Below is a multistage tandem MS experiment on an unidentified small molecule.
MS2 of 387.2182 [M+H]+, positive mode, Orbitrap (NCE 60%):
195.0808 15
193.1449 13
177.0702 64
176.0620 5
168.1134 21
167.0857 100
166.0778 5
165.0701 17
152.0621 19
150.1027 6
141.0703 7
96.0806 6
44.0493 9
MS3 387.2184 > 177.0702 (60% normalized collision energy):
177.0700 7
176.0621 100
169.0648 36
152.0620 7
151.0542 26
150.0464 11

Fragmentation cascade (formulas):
C24H27N4O+ -(C10H18N4O)-> C14H9+
Q: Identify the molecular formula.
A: C24H26N4O
Q: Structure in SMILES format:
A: O=C(C1CC1c1ccc2ccccc2c1)N1CCn2c(nnc2C2CCCC2)C1
